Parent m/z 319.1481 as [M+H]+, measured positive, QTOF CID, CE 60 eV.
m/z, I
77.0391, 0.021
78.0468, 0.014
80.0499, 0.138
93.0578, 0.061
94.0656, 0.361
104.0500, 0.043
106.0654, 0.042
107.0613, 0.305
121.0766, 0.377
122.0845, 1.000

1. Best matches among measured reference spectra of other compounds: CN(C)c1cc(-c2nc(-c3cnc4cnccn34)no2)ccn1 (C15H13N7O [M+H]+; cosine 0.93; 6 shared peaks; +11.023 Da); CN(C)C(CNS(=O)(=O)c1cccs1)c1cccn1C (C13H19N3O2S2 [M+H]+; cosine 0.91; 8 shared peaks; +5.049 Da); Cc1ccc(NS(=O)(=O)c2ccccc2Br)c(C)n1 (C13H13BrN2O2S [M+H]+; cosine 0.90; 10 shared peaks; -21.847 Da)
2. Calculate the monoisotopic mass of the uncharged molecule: 318.1402
3. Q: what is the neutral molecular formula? C17H22N2O2S
4. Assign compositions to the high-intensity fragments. 122.0845 C7H10N2+, 121.0766 C7H9N2+, 107.0613 C6H7N2+, 106.0654 C7H8N+, 104.0500 C7H6N+, 94.0656 C6H8N+, 93.0578 C6H7N+
5. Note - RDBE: 8
6. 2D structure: Cc1ccnc(C)c1NS(=O)(=O)c1ccc(CC(C)C)cc1
7. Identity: N-(2,4-dimethylpyridin-3-yl)-4-(2-methylpropyl)benzene-1-sulfonamide
